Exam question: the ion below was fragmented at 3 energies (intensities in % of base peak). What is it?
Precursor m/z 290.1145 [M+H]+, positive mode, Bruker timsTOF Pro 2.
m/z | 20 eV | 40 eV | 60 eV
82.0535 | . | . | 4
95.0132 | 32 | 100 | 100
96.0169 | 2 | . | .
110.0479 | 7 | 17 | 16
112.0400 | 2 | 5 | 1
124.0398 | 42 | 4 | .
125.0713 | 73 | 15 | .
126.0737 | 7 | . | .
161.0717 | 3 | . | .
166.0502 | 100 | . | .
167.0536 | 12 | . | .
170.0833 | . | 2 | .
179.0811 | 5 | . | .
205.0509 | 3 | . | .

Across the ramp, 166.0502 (C8H8NO3+) is the base peak at the low end and 95.0132 (C5H3O2+) at the high end.
What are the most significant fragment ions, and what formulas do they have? 166.0502 C8H8NO3+, 125.0713 C6H9N2O+, 124.0398 C6H6NO2+, 110.0479 C5H6N2O+, 95.0132 C5H3O2+
Predicted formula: C14H15N3O4
Inferred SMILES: COc1ncccc1NC(=O)CCNC(=O)c1ccoc1
Identity: 3-[(furan-3-yl)formamido]-N-(2-methoxypyridin-3-yl)propanamide
